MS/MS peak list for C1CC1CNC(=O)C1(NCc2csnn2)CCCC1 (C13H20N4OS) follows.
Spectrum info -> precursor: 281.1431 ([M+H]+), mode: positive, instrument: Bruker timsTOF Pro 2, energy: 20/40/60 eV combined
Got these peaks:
70.9957 / 4
84.0814 / 9
93.0596 / 3
120.0816 / 10
126.0378 / 2
154.0696 / 5
166.1236 / 3
182.0762 / 100
281.1443 / 6
CCS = 169.2
